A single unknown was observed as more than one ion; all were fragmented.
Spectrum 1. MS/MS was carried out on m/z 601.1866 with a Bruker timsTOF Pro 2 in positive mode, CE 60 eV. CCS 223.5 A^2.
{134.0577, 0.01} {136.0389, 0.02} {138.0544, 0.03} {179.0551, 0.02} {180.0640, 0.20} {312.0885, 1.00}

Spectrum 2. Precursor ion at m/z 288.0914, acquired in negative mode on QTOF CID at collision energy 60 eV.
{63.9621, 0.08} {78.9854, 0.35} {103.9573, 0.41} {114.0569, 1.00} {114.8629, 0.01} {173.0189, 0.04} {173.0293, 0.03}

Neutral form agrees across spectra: 289.0987 from 601.1866 as [2M+Na]+, 289.0987 from 288.0914 as [M-H]-.
1. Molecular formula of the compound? C12H19NO5S
2. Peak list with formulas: from the [2M+Na]+ precursor, 312.0885 C12H19NNaO5S+, 180.0640 C7H11NNaO3+
3. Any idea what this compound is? 1-[2-(cyclopentanesulfonyl)acetyl]pyrrolidine-3-carboxylic acid
4. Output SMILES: O=C(O)C1CCN(C(=O)CS(=O)(=O)C2CCCC2)C1
